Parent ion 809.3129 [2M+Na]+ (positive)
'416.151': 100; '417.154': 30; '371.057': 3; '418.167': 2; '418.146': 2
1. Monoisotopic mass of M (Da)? 393.1623
2. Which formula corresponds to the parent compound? C21H23N5OS
3. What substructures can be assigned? amide, benzene ring, piperidine, thiazole
4. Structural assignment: Cc1ccccc1Cc1cnc(NC(=O)C2CCCN(c3cnccn3)C2)s1
5. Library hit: N-{5-[(2-methylphenyl)methyl]-1,3-thiazol-2-yl}-1-(pyrazin-2-yl)piperidine-3-carboxamide
6. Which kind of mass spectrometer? Bruker timsTOF Pro 2
7. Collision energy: 60 eV
8. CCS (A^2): 276.4
